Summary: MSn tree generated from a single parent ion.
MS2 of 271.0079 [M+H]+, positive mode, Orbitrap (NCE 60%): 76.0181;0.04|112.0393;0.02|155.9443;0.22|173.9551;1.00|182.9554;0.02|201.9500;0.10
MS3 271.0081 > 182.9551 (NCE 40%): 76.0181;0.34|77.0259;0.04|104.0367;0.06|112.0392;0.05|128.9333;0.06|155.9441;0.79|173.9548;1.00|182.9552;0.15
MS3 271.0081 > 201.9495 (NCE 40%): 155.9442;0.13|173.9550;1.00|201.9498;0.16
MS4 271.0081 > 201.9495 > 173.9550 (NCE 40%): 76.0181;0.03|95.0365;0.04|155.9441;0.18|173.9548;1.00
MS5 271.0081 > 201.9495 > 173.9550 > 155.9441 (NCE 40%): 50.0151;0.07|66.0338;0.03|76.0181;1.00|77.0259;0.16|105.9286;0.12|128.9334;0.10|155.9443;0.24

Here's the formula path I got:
C10H12BrN2O2+ -(C4H8O2)-> C6H4BrN2+
Q: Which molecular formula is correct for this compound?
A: C10H11BrN2O2
Q: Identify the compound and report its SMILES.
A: O=C(c1ccc(Br)cn1)N1CC(CO)C1
